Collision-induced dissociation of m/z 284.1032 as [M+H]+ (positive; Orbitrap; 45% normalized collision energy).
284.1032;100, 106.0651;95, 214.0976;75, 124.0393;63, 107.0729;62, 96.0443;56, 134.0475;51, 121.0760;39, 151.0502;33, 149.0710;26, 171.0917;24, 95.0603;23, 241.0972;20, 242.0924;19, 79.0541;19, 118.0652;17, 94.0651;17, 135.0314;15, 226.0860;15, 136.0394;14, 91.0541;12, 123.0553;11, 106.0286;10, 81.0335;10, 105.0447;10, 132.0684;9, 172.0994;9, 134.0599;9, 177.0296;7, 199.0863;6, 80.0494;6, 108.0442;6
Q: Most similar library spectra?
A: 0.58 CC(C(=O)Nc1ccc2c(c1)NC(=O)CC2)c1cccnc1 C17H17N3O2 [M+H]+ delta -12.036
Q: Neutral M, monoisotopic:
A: 283.0957
Q: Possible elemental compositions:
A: C15H13N3O3 (+0.8 ppm), C10H16F3N3OS (-2.5 ppm), C12H17ClF3NO (+3.0 ppm), C12H14FN3O4 (-3.2 ppm), C11H17F3NO2P (+3.6 ppm); 14 CHNOPSFCl formulas within 5 ppm
Q: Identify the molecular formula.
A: C15H13N3O3
Q: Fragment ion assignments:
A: 242.0924 C13H12N3O2+, 177.0296 C8H5N2O3+, 91.0541 C7H7+, 81.0335 C5H5O+, 79.0541 C6H7+
Q: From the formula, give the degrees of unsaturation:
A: 11
Q: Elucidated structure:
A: Cc1ccc(-n2c(-c3ccc(O)cc3O)n[nH]c2=O)cc1
